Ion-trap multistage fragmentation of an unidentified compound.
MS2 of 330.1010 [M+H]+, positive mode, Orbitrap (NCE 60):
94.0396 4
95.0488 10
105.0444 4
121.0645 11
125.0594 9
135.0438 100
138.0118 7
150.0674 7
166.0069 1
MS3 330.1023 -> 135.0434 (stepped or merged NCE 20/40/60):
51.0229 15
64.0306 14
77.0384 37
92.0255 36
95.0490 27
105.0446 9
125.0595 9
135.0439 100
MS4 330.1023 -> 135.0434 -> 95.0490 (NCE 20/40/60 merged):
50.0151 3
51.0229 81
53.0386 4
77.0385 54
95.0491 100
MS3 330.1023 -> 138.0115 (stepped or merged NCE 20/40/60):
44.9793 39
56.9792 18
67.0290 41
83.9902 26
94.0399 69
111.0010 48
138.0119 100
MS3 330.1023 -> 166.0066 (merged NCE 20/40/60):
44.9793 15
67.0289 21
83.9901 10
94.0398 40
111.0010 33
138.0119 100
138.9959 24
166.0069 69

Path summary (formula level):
C15H16N5O2S+ -(C7H9N5S)-> C8H7O2+ -(C2O)-> C6H7O+
FORMULA: C15H15N5O2S
SMILES: n1nn(CC)c2ncnc(SCC(=O)c3ccc(OC)cc3)c12
